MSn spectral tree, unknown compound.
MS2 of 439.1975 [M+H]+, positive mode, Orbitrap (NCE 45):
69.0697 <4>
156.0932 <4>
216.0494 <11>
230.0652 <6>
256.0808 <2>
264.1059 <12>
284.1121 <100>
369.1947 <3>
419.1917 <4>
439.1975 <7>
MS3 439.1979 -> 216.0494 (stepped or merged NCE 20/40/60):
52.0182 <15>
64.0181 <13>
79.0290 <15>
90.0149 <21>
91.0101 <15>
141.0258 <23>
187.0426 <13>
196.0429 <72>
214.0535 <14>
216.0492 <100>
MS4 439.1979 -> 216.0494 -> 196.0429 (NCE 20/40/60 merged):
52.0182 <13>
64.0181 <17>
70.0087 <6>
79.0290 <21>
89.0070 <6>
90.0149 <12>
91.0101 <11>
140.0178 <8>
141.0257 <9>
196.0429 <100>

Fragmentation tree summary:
C19H23F4N8+ -(C12H18FN3)-> C7H5F3N5+ -(FH)-> C7H4F2N5+
Formula	C19H22F4N8
Smiles	FC(F)(F)c1nnc2ccc(N3CCC(CN(C)c4ncnc(CC)c4F)CC3)nn12
